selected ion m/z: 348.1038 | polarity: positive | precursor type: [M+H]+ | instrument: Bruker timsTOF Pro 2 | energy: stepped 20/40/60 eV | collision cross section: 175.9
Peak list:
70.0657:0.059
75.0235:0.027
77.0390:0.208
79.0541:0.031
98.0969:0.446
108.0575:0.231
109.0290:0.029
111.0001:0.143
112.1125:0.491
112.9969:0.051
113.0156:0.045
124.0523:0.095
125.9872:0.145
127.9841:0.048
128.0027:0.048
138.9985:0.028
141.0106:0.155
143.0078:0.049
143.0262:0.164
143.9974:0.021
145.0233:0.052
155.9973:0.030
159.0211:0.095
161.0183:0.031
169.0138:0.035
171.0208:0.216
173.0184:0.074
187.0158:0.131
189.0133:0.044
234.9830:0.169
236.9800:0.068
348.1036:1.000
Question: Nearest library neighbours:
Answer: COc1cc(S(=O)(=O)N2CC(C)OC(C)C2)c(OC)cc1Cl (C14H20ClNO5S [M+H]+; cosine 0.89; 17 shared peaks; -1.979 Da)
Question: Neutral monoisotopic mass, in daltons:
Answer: 347.0958
Question: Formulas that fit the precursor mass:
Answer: C15H22ClNO4S (+2.1 ppm), C13H18F5NO2S (-3.8 ppm), C15H16F3NO5 (-4.4 ppm), C15H15FN5O2P (+5.1 ppm), C15H23Cl2N3S (-7.1 ppm); 86 CHNOPSFCl formulas within 10 ppm
Question: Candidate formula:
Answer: C15H22ClNO4S
Question: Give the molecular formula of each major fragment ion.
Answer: 234.9830 C8H8ClO4S+; 171.0208 C8H8ClO2+; 112.1125 C7H14N+; 98.0969 C6H12N+; 77.0390 C6H5+
Question: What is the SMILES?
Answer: c1c(Cl)c(OC)cc(S(=O)(=O)N2CC(C)CC(C)C2)c1OC
